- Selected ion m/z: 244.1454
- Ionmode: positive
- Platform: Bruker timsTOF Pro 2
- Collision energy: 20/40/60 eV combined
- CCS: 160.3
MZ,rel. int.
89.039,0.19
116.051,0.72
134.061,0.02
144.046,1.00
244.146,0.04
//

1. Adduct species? [M+H]+
2. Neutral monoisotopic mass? 243.1372
3. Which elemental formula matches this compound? C14H17N3O
4. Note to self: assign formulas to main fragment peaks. 144.046 C9H6NO+; 116.051 C8H6N+
5. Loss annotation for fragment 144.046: C5H12N2
6. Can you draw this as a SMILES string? CC1CN(C(=O)c2cccc3cc[nH]c23)CCN1
